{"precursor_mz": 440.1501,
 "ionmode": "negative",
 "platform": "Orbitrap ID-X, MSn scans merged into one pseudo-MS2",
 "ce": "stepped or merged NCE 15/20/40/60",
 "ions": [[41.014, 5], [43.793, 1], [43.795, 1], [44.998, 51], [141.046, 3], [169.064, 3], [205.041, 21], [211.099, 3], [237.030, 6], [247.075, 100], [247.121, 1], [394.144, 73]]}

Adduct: [M+HCOO]-
Formula: C21H22ClN5O
Fragments: 394.144 C21H21ClN5O-, 247.075 C12H12ClN4-, 41.014 CHN2-
Neutral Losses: CH2O2 (formic acid from the adduct) to 394.144
Rdbe: 13
Smiles: CC(NC(=O)N1CCn2c(Cc3ccccc3Cl)nnc2C1)c1ccccc1
